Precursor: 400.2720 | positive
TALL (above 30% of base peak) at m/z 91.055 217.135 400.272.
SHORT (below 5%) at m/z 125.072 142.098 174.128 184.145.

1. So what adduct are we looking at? [M+H]+
2. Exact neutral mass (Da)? 399.2634
3. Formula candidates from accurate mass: C20H38N3O3P (-0.9 ppm), C22H33N5O2 (+3.3 ppm), C20H32F3N5 (+9.4 ppm), C24H34FN3O (-9.7 ppm); 31 CHNOPSFCl formulas within 10 ppm
4. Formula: C22H33N5O2
5. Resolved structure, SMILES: CC(C)N1C(=O)NC2CN(C(=O)NC3CCCN(Cc4ccccc4)C3)CCC21
6. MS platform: Bruker timsTOF Pro 2
7. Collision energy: stepped 20/40/60 eV
8. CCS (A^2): 191.8
